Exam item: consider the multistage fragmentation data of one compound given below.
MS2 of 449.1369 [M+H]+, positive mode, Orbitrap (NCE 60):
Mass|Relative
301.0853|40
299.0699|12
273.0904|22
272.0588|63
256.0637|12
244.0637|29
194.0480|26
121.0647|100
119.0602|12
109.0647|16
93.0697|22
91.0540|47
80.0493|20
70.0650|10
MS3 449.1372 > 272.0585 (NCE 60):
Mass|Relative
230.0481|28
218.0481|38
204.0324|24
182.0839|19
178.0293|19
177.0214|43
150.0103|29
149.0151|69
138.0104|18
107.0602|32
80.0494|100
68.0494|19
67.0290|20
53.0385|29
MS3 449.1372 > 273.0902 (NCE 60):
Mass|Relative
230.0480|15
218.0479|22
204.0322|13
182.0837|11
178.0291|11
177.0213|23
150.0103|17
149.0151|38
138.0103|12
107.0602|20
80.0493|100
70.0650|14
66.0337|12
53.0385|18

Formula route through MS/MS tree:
C24H22ClN4O3+ -(C10H11NO2)-> C14H11ClN3O+
C24H22ClN4O3+ -(C10H8O3)-> C14H14ClN4+
{"formula": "C24H21ClN4O3", "smiles": "COc1ccccc1CC(=O)N1CCc2c(nc3cc(-c4ccccc4Cl)[nH]n3c2=O)C1"}
